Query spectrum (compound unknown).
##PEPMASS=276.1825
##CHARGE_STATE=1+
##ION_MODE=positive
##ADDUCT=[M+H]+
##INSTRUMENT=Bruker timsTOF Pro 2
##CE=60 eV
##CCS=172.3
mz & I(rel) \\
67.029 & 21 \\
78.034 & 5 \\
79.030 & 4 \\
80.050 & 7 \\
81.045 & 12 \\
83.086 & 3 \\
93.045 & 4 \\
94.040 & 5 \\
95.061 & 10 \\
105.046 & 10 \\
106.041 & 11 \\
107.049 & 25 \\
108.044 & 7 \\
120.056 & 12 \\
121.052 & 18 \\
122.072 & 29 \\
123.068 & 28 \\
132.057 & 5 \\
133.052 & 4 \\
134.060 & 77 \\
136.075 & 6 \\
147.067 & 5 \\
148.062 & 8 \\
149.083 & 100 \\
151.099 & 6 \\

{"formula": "C14H21N5O", "smiles": "CCc1nn(C)c2[nH]nc(NC(=O)C3CCCCC3)c12"}
